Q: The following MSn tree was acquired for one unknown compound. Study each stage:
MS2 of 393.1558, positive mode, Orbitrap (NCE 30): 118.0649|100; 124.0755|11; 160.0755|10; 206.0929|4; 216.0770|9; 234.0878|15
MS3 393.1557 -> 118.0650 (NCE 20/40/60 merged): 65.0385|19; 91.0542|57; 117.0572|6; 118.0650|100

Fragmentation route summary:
C21H21N4O4+ -(C13H13N3O4)-> C8H8N+
{"adduct": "[M+H]+", "formula": "C21H20N4O4", "smiles": "COc1ccccc1NC(=O)Cc1noc(C2Cc3ccccc3N2C(C)=O)n1"}
